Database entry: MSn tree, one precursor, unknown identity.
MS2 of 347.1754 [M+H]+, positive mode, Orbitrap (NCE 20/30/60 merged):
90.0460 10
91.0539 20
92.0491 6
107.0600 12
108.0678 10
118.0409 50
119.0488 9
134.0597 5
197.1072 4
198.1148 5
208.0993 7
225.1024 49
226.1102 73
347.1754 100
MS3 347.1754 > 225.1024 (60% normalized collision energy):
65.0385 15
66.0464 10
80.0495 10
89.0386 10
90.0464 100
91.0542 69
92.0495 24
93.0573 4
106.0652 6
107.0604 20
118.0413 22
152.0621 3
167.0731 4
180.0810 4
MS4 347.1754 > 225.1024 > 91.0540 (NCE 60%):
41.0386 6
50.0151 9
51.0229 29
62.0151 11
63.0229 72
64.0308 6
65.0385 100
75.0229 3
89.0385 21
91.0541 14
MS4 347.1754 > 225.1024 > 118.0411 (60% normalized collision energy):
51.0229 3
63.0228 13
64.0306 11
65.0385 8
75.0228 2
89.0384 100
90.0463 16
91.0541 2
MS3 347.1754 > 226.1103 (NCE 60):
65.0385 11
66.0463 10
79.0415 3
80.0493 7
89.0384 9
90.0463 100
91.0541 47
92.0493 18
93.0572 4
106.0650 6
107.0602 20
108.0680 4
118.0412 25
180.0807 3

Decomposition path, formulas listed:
C22H23N2O2+ -(C8H10O)-> C14H13N2O+ -(C7H6N2O)-> C7H7+
C22H23N2O2+ -(C8H10O)-> C14H13N2O+ -(C6H7N2)-> C8H6O+
C22H23N2O2+ -(C8H9O)-> C14H14N2O+
1. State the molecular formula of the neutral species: C22H22N2O2
2. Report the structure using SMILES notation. Cc1ccc(OCc2ccc(C(=O)NCc3cccnc3)cc2)cc1C
